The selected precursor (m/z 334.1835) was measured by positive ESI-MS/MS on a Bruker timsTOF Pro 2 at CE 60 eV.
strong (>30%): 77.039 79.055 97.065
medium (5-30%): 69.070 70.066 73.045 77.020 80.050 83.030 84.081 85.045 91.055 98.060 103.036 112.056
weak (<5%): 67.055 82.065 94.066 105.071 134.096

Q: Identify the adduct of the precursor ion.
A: [M+H]+
Q: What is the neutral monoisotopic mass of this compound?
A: 333.1752
Q: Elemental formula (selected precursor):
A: C16H26F2NO4+
Q: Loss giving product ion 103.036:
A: C11H21NO4
Q: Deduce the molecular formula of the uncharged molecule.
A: C16H25F2NO4
Q: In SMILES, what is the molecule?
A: CC1(C)CN(C(=O)C(F)(F)C2(O)CCC2)CC2(CCCOC2)O1
